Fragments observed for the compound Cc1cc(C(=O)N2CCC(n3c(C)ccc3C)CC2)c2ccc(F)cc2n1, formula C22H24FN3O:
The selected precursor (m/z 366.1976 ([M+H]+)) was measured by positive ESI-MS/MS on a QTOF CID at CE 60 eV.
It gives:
# Abundant, over 30%
161.064 [C10H8FN+],162.072 [C10H9FN+]
# Less abundant, 5 to 30%
146.041 [C9H5FN+],160.056 [C10H7FN+],176.087
# Low abundance, up to 5%
133.045,175.080
Ion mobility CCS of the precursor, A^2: 195.9
